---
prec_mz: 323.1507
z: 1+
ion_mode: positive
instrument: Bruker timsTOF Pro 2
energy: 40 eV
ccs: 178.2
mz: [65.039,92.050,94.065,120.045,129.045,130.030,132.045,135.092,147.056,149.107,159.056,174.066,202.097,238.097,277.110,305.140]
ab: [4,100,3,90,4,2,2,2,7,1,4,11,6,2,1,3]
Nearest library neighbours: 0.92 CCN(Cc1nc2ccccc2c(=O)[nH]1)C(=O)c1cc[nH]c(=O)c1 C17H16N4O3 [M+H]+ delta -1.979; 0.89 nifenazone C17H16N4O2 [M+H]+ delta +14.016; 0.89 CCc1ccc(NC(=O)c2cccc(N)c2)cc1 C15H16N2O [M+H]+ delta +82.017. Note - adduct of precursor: [M+H]+. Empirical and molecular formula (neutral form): C18H18N4O2. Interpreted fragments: 174.066 C9H8N3O+, 120.045 C7H6NO+, 92.050 C6H6N+. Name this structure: N-ethyl-2-methyl-N-[(4-oxo-3,4-dihydroquinazolin-2-yl)methyl]pyridine-4-carboxamide. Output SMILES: CCN(Cc1nc2ccccc2c(=O)[nH]1)C(=O)c1ccnc(C)c1.
